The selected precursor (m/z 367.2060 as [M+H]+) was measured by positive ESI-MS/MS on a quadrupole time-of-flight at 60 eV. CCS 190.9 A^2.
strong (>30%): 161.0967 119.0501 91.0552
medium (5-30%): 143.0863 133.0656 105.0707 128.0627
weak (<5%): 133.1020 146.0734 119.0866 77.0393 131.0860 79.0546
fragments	161.0967 C11H13O+; 143.0863 C11H11+; 133.0656 C9H9O+; 119.0501 C8H7O+; 91.0552 C7H7+
formula	C19H30N2O3S
smiles	CC1(C)Cc2cc(CNC3CCN(CCS(C)(=O)=O)CC3)ccc2O1
name	N-[(2,2-dimethyl-2,3-dihydro-1-benzofuran-5-yl)methyl]-1-(2-methanesulfonylethyl)piperidin-4-amine
